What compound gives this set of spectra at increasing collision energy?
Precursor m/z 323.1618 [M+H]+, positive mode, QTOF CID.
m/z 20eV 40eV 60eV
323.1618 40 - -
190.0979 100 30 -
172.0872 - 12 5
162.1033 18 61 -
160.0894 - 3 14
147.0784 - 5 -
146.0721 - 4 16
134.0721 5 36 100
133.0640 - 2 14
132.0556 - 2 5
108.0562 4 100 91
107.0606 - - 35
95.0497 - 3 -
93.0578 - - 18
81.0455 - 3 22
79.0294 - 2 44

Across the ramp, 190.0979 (C10H12N3O+) is the base peak at the low end and 134.0721 (C7H8N3+) at the high end.
Q: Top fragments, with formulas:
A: 190.0979 C10H12N3O+; 172.0872 C10H10N3+; 162.1033 C9H12N3+; 160.0894 C9H10N3+; 146.0721 C8H8N3+; 134.0721 C7H8N3+; 108.0562 C5H6N3+; 107.0606 C6H7N2+
Q: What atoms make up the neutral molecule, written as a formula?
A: C17H18N6O
Q: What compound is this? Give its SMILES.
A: O=C(Nc1ccc2c[nH]nc2c1)C1CCN(c2cnccn2)CC1
